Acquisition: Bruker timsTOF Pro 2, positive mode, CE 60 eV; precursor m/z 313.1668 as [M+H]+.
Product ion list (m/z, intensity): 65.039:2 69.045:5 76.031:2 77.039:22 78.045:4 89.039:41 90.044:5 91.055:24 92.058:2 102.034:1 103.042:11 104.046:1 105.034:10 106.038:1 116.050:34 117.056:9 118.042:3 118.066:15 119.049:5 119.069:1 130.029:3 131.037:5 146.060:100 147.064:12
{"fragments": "146.060 C9H8NO+; 118.066 C8H8N+; 116.050 C8H6N+; 105.034 C7H5O+; 103.042 C7H5N+; 91.055 C7H7+; 89.039 C7H5+; 77.039 C6H5+", "formula": "C17H20N4O2", "rdbe": "10", "smiles": "COc1cc(CN2CC(OC)CC2c2ncc[nH]2)ccc1C#N", "name": "4-{[(4R)-2-(1H-imidazol-2-yl)-4-methoxypyrrolidin-1-yl]methyl}-2-methoxybenzonitrile"}
